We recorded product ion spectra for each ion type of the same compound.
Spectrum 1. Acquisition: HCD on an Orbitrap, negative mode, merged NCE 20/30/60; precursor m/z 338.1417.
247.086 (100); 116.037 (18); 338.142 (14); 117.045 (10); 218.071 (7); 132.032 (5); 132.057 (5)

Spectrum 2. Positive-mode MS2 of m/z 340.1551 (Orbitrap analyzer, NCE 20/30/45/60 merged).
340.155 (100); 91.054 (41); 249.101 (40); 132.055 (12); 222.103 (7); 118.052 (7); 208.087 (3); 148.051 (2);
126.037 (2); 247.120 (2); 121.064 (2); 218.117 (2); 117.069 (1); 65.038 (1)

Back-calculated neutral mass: 339.1490 from 338.1417 as [M-H]-; 339.1478 from 340.1551 as [M+H]+.
Determine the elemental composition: C21H17N5. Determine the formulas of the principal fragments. from the [M-H]- precursor, 247.086 C14H9N5-. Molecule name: 9-benzyl-N-phenyl-9H-[1,2,4]triazolo[4,3-a]benzimidazol-3-amine. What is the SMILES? c1ccc(Cn2c3ccccc3n3c(Nc4ccccc4)nnc23)cc1.
